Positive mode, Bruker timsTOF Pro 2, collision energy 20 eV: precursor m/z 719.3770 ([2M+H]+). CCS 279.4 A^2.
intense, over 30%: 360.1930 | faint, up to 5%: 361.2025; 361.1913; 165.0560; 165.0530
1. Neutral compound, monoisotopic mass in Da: 359.1845
2. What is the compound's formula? C19H25N3O4
3. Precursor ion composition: C38H51N6O8+
4. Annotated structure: COc1ccc(C(=O)N2CCN(Cc3c(C)noc3C)CC2)cc1OC
